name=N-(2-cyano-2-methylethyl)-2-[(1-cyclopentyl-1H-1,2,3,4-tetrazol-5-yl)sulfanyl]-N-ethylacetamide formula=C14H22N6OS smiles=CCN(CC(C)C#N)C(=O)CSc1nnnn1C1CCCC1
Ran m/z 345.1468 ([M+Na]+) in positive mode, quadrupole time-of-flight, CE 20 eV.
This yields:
133.074:112[C6H10N2Na+] 135.089:446[C6H12N2Na+] 162.079:25 175.086:42 207.055:275 208.065:441[C8H10N5S+] 211.065:28[C8H11N4OS+] 249.078:51[C9H14N4NaOS+] 317.130:78[C13H20N5NaOS+] 317.142:113 317.147:135 345.148:999[C14H22N6NaOS+]
CCS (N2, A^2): 179.4
